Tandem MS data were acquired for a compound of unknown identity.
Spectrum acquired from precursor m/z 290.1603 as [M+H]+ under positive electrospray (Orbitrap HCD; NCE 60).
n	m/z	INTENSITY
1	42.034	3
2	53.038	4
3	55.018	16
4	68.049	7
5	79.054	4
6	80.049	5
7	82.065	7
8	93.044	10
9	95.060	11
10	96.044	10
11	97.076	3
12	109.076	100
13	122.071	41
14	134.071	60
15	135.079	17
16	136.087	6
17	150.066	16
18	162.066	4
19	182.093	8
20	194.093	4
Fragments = 135.079 C7H9N3+, 134.071 C7H8N3+, 122.071 C6H8N3+, 109.076 C6H9N2+, 55.018 C3H3O+
Formula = C14H19N5O2
Groups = ester, methoxy, pyrazole
Smiles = COC(=O)C1CCc2nnc(Cn3nc(C)cc3C)n2C1
